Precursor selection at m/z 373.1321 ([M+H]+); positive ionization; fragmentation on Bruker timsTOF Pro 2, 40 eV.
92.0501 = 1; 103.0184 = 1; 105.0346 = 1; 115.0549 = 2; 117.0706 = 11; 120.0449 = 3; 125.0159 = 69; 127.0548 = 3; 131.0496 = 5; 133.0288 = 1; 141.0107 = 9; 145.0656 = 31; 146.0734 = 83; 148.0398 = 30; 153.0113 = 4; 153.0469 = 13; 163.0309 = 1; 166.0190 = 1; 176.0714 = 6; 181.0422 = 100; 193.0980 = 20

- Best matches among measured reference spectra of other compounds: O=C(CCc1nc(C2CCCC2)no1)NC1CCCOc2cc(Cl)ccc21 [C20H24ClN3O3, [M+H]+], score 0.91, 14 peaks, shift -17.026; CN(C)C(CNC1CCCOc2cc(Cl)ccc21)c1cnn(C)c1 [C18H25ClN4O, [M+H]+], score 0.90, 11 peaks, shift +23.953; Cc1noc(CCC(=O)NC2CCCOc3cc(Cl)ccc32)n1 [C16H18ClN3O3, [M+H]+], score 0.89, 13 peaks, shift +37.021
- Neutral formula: C20H21ClN2O3
- Which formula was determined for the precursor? C20H22ClN2O3+
- Fragment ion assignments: 193.0980 C10H13N2O2+, 181.0422 C10H10ClO+, 153.0469 C9H10Cl+, 148.0398 C8H6NO2+, 145.0656 C10H9O+, 141.0107 C7H6ClO+, 125.0159 C7H6Cl+, 117.0706 C9H9+
- Functional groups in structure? amide, benzene ring, aryl chloride
- SMILES: CN(C)C(=O)c1cccc(C(=O)NC2CCCOc3cc(Cl)ccc32)c1
